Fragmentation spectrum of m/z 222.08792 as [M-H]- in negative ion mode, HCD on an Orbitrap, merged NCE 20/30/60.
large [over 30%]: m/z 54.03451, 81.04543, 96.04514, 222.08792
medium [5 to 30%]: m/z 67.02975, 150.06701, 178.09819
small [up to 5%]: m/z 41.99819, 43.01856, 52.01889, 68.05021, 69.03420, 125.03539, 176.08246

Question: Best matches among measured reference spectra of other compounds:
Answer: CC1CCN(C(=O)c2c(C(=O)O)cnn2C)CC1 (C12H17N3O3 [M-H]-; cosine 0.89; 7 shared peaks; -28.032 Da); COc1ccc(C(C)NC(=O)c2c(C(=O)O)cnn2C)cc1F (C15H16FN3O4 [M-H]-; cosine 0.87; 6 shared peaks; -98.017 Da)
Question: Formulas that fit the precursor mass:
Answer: C8H15F2N3S (-1.2 ppm), C5H14ClN7O (+1.6 ppm), C10H13N3O3 (-2.2 ppm)
Question: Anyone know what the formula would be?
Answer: C10H13N3O3
Question: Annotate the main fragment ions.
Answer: 178.09819 C9H12N3O-, 150.06701 C7H8N3O-, 96.04514 C5H6NO-, 81.04543 C4H5N2-, 54.03451 C3H4N-
Question: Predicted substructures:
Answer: carboxylic acid; amide; pyrrolidine; pyrazole
Question: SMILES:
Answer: Cn1nccc1C(=O)N1CCCC1C(=O)O
